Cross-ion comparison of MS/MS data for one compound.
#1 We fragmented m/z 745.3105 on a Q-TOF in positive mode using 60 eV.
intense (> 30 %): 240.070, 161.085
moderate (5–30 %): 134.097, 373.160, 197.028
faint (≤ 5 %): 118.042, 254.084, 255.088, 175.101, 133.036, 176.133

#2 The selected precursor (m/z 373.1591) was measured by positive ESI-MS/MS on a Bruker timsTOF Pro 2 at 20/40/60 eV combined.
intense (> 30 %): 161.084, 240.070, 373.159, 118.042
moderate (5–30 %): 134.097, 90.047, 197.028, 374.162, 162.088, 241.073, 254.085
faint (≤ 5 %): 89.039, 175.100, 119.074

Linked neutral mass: 372.1516 from 745.3105 as [2M+H]+; 372.1518 from 373.1591 as [M+H]+
Which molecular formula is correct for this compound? C20H24N2O3S. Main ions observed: from the [M+H]+ precursor, 240.070 C11H14NO3S+, 161.084 C10H11NO+, 134.097 C9H12N+, 118.042 C8H6O+, 90.047 C7H6+. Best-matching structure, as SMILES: CN1CCN(C(=O)c2ccc(CS(C)(=O)=O)cc2)C(c2ccccc2)C1.
